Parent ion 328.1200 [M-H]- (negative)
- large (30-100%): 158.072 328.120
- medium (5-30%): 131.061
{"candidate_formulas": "C15H20FNO6 (-0.6 ppm), C19H15N5O (-1.2 ppm), C16H21F2NO2S (+3.6 ppm), C9H24N5O4PS (-4.2 ppm), C16H16FN5O2 (-4.6 ppm); 22 CHNOPSFCl formulas within 5 ppm", "formula": "C19H15N5O", "fragments": "158.072 C9H8N3-", "smiles": "n1cccc2c(NC(=O)c3ccc4nc(C5CC5)cn4n3)cccc12", "name": "2-cyclopropyl-N-(quinolin-5-yl)imidazo[1,2-b]pyridazine-6-carboxamide", "instrument": "Orbitrap ID-X", "collision_energy": "stepped or merged NCE 20/30/60"}
